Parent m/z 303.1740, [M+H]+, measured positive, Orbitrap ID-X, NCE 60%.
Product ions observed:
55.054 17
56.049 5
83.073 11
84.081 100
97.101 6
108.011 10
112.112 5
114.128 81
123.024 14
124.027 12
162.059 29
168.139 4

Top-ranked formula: C14H26N2O3S. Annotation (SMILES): CC1CC(C)CN(C(=O)C2CCCN(S(C)(=O)=O)C2)C1.
